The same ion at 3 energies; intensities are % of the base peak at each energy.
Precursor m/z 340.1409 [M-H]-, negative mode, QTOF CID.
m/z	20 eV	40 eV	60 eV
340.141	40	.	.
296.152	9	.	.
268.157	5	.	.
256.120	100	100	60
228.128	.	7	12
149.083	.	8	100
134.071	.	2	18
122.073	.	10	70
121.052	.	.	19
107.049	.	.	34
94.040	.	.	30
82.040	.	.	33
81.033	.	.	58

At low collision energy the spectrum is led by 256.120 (C13H14N5O-); at high energy, 149.083 (C7H9N4-) takes over.
Assign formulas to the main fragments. 256.120 C13H14N5O-; 149.083 C7H9N4-; 134.071 C7H8N3-; 122.073 C6H8N3-; 94.040 C4H4N3-; 82.040 C3H4N3-; 81.033 C5H5O-
Formula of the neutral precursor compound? C17H19N5O3
Inferred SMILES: O=C(O)c1ccc(C(=O)N2CCCC(c3nncn3C3CC3)C2)nc1
